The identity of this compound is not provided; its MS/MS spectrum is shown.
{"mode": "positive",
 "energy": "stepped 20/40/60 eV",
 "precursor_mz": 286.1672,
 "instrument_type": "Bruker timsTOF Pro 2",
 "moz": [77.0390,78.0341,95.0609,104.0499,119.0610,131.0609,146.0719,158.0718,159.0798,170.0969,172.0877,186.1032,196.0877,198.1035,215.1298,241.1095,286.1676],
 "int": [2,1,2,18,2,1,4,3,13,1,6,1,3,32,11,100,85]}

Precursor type [M+H]+; M(neutral) = 286.1672 - 1.0073 = 285.1599 Da.
14 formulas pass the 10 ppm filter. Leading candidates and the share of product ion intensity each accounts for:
C13H24N3O2P -2.4 ppm, 68%
C15H19N5O +3.4 ppm, 100%
C10H19F4N5 +7.9 ppm, 80%
With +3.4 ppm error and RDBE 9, C15H19N5O fits the fragments better than the alternatives.
Which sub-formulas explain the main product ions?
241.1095 C13H13N4O+, loss of dimethylamine or ethylamine (C2H7N)
215.1298 C12H15N4+, loss of C3H5NO
198.1035 C12H12N3+, loss of C3H8N2O
196.0877 C12H10N3+, loss of C3H10N2O
172.0877 C10H10N3+, loss of C5H10N2O
158.0718 C9H8N3+, loss of C6H12N2O
146.0719 C8H8N3+, loss of C7H12N2O
Which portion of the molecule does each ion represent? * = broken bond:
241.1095 *C(=O)NC1CCc2nnc(-c3ccccc3)n2C1
215.1298 *NC1CCc2nnc(-c3ccccc3)n2C1
198.1035 *C1CCc2nnc(-c3ccccc3)n2C1
196.0877 *C1CCc2nnc(-c3ccccc3)n2C1
Formula C15H19N5O - structure CCNC(=O)NC1CCc2nnc(-c3ccccc3)n2C1.
